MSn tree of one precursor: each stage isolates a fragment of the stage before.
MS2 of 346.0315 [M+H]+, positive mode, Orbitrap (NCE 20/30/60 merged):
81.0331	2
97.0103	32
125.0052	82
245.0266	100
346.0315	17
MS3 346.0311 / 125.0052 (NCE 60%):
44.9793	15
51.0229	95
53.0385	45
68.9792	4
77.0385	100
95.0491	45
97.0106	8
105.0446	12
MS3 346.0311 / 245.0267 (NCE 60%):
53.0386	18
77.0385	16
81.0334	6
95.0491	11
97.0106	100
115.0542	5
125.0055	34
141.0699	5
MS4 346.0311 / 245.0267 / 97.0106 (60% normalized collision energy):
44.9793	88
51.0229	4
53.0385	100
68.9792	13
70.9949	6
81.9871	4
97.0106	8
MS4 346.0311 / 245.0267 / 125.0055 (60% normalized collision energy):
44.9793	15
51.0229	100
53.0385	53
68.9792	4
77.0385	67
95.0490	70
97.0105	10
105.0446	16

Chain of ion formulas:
C15H12N3O3S2+, minus C9H7N3O2S gives C6H5OS+
C15H12N3O3S2+, minus C2H3N3S gives C13H9O3S+, minus C8H4O3 gives C5H5S+
C15H12N3O3S2+, minus C2H3N3S gives C13H9O3S+, minus C7H4O2 gives C6H5OS+
Neutral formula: C15H11N3O3S2
Putative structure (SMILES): n1csc(NC(=O)c2ccc(S(=O)(=O)c3ccccc3)cc2)n1
Proper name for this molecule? 4-Benzenesulfonyl-N-[1,3,4]thiadiazol-2-yl-benzamide
